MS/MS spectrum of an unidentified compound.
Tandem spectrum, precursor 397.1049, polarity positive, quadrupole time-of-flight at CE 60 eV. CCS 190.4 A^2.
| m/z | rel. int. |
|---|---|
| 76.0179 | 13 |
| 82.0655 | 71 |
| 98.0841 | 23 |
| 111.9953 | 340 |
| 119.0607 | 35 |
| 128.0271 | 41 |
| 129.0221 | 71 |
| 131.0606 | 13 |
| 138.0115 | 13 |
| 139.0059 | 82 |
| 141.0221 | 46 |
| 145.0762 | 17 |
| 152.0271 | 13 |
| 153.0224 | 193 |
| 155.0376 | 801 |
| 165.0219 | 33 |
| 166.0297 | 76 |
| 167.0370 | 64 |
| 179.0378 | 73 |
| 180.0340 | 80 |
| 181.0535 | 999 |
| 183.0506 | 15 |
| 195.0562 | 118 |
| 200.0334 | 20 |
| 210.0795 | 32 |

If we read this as [M+H]+, the neutral should be 397.1049 - 1.0073 = 396.0976 Da.
formula_candidates=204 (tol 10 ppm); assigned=C18H16ClF3N4O; error=+2.9 ppm; rdbe=11
Formulas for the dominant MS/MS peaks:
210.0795 C10H13ClN3+, loss of C8H4F3NO
195.0562 C12H7N2O+, loss of C6H10ClF3N2
167.0370 C8H8ClN2+, loss of C10H9F3N2O
165.0219 C8H6ClN2+, loss of C10H11F3N2O
139.0059 C6H4ClN2+, loss of C12H13F3N2O
119.0607 C7H7N2+, loss of C11H10ClF3N2O
111.9953 C5H3ClN+, loss of C13H14F3N3O
82.0655 C5H8N+, loss of C13H9ClF3N3O
Observed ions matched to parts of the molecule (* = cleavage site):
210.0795 *CN1CCN(c2ccc(Cl)cn2)CC1
111.9953 *c1ccc(Cl)cn1
The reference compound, FC(F)(F)c1ccc2oc(CN3CCN(c4ccc(Cl)cn4)CC3)nc2c1, has the formula C18H16ClF3N4O.
Be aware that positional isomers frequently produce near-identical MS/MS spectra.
